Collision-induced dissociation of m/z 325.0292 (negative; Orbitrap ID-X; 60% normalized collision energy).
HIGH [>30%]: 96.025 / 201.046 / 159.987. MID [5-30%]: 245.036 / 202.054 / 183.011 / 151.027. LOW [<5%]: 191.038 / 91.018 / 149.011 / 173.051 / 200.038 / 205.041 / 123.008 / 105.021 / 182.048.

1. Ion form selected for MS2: [M-H]-
2. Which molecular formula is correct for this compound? C13H11FN2O5S
3. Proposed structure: COc1ccc(C(=O)O)cc1NS(=O)(=O)c1cncc(F)c1
